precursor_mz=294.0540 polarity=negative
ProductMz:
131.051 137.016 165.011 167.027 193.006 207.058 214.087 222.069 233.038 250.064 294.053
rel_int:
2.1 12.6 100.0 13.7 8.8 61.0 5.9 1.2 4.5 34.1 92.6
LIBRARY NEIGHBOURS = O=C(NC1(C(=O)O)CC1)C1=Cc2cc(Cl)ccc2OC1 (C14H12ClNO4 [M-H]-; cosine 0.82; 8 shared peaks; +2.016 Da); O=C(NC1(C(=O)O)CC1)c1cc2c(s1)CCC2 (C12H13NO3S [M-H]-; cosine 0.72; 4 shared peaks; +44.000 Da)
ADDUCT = [M-H]-
NEUTRAL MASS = 295.0611
CANDIDATE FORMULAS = C14H14ClNO4 (+0.5 ppm), C9H11F2N3O6 (-1.1 ppm), C8H15ClN5O3P (+4.0 ppm), C20H9NO2 (-7.0 ppm); 48 CHNOPSFCl formulas within 10 ppm
FORMULA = C14H14ClNO4
SMILES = Cc1c(C(=O)NC(C)(C)C(=O)O)oc2c(Cl)cccc12
INSTRUMENT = Bruker timsTOF Pro 2
COLLISION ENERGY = 20 eV
CCS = 172.4
